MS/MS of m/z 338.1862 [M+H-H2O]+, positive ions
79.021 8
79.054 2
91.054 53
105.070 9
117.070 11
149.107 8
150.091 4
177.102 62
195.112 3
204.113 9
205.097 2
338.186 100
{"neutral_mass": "355.1896", "formula": "C20H25N3O3", "diagnostic_ions": "91.054 = benzyl/tropylium", "smiles": "O=C(Cn1nc2c(cc1=O)CCCCC2)NC(CO)Cc1ccccc1", "instrument": "Orbitrap ID-X", "collision_energy": "merged NCE 20/60"}
